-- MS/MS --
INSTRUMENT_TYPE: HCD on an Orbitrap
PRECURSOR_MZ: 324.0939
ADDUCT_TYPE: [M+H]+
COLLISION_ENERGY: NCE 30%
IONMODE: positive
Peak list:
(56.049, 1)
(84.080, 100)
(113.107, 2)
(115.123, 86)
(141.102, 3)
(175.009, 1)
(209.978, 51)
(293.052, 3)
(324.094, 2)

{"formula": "C15H18ClN3OS", "smiles": "CNC1CCCN(C(=O)c2c[nH]cc2-c2ccc(Cl)s2)C1"}
